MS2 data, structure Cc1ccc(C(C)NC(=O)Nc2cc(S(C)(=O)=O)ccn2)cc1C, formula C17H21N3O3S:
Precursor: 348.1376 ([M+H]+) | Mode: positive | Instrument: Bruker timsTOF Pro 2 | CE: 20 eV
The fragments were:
strong (>30%): 133.102 [C10H13+] 216.045
medium (5-30%): 118.080
weak (<5%): 134.067
